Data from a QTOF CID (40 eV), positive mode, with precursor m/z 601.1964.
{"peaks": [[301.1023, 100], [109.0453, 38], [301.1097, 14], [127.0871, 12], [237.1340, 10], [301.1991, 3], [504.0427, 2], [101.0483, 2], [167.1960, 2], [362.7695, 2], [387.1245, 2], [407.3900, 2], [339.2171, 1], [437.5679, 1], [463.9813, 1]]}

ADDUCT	[2M+H]+
NEUTRAL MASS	300.0944
PRECURSOR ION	C26H35F2N4O6S2+
FRAGMENTS	127.0871 C6H11N2O+, 109.0453 C7H6F+
DIAGNOSTIC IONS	109.0453 = fluorobenzyl
FORMULA	C13H17FN2O3S
RDBE	6
GROUPS	lactam, sulfonamide, benzene ring, aryl fluoride
SMILES	CN1CC(NS(=O)(=O)Cc2cccc(F)c2)CCC1=O
